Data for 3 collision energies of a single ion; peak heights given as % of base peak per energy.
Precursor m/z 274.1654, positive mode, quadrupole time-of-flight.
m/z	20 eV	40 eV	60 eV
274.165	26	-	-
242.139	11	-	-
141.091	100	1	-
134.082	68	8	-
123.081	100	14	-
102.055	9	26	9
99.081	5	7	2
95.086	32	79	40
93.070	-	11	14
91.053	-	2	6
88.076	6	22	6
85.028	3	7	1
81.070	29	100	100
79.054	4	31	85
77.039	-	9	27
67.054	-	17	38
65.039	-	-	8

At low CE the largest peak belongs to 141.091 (C8H13O2+); by high CE, 81.070 (C6H9+) is largest.
Precursor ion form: [M+H]+. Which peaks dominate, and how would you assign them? 242.139 C12H20NO4+; 141.091 C8H13O2+; 134.082 C5H12NO3+; 123.081 C8H11O+; 102.055 C4H8NO2+; 95.086 C7H11+; 93.070 C7H9+; 88.076 C4H10NO+. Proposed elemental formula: C13H23NO5. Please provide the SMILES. COCCN(CC(=O)O)C(=O)CCC1CCC(C)O1.
